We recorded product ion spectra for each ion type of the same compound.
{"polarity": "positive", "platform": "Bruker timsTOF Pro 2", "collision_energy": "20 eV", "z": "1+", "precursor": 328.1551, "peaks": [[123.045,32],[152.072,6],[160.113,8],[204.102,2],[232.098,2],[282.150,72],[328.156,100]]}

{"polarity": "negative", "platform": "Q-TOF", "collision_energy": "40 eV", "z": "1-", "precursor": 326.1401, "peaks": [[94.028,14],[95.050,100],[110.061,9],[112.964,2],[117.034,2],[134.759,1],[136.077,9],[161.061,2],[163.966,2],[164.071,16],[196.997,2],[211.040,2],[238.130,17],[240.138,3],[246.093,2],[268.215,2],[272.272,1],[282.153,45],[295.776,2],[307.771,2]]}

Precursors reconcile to 327.1478 from 328.1551 as [M+H]+, 327.1474 from 326.1401 as [M-H]-.
formula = C19H21NO4
fragments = from the [M+H]+ precursor, 282.150 C18H20NO2+, 160.113 C11H14N+, 152.072 C8H10NO2+, 123.045 C7H7O2+
smiles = Cc1cc(C(=O)N2CCC(C(=O)O)(c3ccccc3)CC2)oc1C
